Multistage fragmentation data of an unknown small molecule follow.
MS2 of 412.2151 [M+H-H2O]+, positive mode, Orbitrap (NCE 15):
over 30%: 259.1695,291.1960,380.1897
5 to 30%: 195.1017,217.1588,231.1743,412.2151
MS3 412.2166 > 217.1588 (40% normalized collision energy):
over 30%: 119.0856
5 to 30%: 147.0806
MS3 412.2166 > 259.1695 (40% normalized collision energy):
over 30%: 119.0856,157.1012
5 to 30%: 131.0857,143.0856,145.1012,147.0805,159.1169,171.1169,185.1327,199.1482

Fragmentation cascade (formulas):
C21H34NO5S+ -(C4H11NO3S)-> C17H23O2+
FORMULA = C21H35NO6S
CLASS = Phenylpropanoids and polyketides / Macrolides and analogues
SMILES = COC1C=CC(C)(O)C(SCC(N)C(=O)O)CC(=O)OC(C)C(C)CCC=C1C
